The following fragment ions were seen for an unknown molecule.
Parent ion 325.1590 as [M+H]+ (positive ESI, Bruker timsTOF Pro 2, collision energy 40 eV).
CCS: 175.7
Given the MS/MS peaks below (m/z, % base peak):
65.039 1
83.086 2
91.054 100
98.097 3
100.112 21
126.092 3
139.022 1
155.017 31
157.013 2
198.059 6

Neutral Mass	324.1508
Precursor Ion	C16H25N2O3S+
Fragments	155.017 C7H7O2S+, 100.112 C6H14N+, 91.054 C7H7+
Formula	C16H24N2O3S
Rdbe	6
Groups	amide; sulfonamide; benzene ring; piperidine
Smiles	Cc1cccc(S(=O)(=O)NC(C)C(=O)N2CCCCC2C)c1
